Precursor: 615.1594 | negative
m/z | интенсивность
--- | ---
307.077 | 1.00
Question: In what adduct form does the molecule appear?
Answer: [2M-H]-
Question: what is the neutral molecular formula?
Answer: C14H16N2O4S
Question: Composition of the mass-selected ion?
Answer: C28H31N4O8S2-
Question: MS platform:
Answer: Bruker timsTOF Pro 2
Question: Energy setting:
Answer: 20 eV
Question: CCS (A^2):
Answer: 234.5
